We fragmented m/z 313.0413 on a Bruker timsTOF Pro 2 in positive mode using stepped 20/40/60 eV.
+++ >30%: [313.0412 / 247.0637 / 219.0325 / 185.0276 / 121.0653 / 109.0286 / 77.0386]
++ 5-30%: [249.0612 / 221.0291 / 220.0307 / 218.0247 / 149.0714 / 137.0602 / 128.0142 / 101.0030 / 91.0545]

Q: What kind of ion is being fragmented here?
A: [M+H]+
Q: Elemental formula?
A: C13H13ClN2O3S
Q: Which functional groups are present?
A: aniline nitrogen, sulfonamide, benzene ring, pyridine, aryl chloride
Q: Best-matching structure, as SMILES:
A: CCOc1ccc(S(=O)(=O)Nc2ccc(Cl)cn2)cc1
